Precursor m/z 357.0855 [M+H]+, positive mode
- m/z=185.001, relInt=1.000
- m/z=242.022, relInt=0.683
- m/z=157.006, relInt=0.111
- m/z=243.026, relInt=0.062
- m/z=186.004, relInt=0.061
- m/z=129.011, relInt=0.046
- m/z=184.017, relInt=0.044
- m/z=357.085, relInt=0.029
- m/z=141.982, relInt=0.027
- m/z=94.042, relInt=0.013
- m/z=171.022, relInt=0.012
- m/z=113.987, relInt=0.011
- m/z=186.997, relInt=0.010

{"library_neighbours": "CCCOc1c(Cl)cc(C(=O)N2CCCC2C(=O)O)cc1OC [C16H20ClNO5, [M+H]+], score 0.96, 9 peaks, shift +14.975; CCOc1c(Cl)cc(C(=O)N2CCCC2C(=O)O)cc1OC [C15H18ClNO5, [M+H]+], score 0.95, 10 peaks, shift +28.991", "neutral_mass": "356.0775", "formula": "C15H17ClN2O6", "precursor_ion": "C15H18ClN2O6+", "groups": "carboxylic acid, amide, methoxy, benzene ring, pyrrolidine, aryl chloride", "smiles": "O=C(c1cc(Cl)c(OCC(N)=O)c(OC)c1)N1CCCC1C(=O)O", "instrument": "Bruker timsTOF Pro 2", "collision_energy": "stepped 20/40/60 eV", "ccs": "172.5"}
